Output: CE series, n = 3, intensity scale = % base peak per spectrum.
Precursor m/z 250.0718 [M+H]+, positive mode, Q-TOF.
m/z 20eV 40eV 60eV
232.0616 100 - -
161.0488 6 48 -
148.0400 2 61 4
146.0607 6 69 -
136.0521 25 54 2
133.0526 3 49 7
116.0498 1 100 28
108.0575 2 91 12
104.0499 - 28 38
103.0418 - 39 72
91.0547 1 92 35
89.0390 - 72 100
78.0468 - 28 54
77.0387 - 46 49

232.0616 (C12H10NO4+) dominates at low energy and 89.0390 (C7H5+) at high energy.
FORMULA: C12H11NO5
SMILES: COc1ccc(OC)c(-c2cc(C(=O)O)no2)c1
